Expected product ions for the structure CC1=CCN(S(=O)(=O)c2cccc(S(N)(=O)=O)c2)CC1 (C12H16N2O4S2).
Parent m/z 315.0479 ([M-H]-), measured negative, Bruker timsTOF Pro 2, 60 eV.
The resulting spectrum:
ABUNDANT (> 30 %): 78.9739 79.9821 155.0051 | LESS ABUNDANT (5–30 %): 63.9631 91.0430 | LOW ABUNDANCE (≤ 5 %): 61.9717 92.0515 107.0619 171.0215
